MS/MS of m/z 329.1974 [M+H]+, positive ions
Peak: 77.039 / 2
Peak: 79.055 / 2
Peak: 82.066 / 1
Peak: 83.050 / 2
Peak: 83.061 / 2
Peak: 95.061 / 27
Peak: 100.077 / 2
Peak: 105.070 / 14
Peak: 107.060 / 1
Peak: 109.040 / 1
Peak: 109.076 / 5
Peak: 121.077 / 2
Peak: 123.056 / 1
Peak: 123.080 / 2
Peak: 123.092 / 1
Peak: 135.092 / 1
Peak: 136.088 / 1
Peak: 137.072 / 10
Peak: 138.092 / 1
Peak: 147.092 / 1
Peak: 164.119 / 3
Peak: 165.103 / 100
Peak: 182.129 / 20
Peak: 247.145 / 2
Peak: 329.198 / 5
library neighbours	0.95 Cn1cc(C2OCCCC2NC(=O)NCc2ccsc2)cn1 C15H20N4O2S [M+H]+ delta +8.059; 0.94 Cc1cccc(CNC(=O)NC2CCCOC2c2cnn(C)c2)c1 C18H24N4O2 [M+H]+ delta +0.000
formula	C18H24N4O2
smiles	Cc1ccccc1CNC(=O)NC1CCCOC1c1cnn(C)c1
name	1-[(2R,3S)-2-(1-methyl-1H-pyrazol-4-yl)oxan-3-yl]-3-[(2-methylphenyl)methyl]urea
instrument	Bruker timsTOF Pro 2
collision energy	20/40/60 eV combined
ccs	169.8
